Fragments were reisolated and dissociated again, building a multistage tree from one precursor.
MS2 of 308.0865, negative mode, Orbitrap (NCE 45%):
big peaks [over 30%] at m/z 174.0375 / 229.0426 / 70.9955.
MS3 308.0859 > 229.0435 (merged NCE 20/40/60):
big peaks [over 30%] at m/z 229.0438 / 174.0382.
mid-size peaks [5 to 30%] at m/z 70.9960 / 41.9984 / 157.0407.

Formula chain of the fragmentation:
C17H14N3OS- -(C5H5N)-> C12H9N2OS-
By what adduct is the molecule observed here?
[M-H]-
Suggest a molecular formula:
C17H15N3OS
Elucidated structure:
Cc1csc(-c2ccc(CNC(=O)c3cccnc3)cc2)n1
What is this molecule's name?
N-{[4-(4-METHYL-1,3-THIAZOL-2-YL)PHENYL]METHYL}PYRIDINE-3-CARBOXAMIDE
